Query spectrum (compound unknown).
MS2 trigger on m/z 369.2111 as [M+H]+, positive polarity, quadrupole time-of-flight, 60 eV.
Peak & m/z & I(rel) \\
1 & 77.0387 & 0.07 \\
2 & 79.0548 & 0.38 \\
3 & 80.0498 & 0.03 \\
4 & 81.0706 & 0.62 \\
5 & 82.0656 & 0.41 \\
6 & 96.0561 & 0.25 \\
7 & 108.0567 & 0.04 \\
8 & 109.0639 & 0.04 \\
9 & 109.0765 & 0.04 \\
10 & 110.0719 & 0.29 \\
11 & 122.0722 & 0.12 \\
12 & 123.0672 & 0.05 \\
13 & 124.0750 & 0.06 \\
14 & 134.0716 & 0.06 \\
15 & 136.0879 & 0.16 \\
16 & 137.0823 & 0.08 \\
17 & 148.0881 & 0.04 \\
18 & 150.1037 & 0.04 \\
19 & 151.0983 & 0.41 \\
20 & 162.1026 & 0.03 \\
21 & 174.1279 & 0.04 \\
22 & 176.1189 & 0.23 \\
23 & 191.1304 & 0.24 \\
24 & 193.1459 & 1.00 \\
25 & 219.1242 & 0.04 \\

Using [M+H]+, the arithmetic 369.2111 - 1.0073 gives 368.2038 Da for M.
Elemental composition C18H26F2N4O2 (+3.9 ppm, RDBE 7), picked from 46 formulas within 10 ppm.
Main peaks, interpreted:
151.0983 C7H11N4+, loss of C11H16F2O2
134.0716 C7H8N3+, loss of C11H19F2NO2
124.0750 C7H10NO+, loss of C11H17F2N3O
96.0561 C4H6N3+, loss of C14H21F2NO2
82.0656 C5H8N+, loss of C13H19F2N3O2
81.0706 C6H9+, loss of C12H18F2N4O2
77.0387 C6H5+, loss of C12H22F2N4O2
Fragment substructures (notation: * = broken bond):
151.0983 *N1CCC(c2nncn2*)CC1
82.0656 *C1CCN(*)CC1
81.0706 *C1CCC(*)CC1
Note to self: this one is O=C(C1CCC(OC(F)F)CC1)N1CCC(c2nncn2C2CC2)CC1, C18H26F2N4O2.
A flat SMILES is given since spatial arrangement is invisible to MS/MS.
